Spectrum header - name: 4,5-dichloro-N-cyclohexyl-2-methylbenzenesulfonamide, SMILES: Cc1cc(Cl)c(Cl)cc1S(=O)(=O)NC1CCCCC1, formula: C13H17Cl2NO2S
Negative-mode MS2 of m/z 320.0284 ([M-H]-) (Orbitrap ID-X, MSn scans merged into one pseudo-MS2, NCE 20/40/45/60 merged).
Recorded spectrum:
BEGIN PEAKS
63.962   30 "O2S-"
64.970   11 "HO2S-"
156.996   3
162.059   4 "C6H12NO2S-"
173.987   3
204.928   3 "C7H3Cl2OS-"
256.066   30
320.028   100 "C13H16Cl2NO2S-"
END PEAKS
